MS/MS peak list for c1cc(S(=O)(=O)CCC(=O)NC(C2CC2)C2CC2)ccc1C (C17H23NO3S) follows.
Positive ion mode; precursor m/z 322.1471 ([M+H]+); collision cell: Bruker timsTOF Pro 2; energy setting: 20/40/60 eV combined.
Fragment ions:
166.1235, 100 | 112.1131, 45 | 95.0864, 38 | 139.0221, 35 | 322.1470, 28 | 67.0546, 11 | 211.0426, 8 | 168.1381, 7 | 91.0551, 6 | 70.0656, 5 | 93.0707, 5 | 77.0390, 4 | 111.0273, 4 | 124.0763, 2
CCS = 176.3
